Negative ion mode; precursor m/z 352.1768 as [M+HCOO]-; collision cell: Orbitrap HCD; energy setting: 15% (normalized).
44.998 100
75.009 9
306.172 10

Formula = C17H25NO4
Precursor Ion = C18H26NO6-
Fragments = 306.172 C17H24NO4-
Groups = amide, alcohol, methoxy, benzene ring
Smiles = COc1cccc(OCC(=O)NCC(O)C2CCCCC2)c1
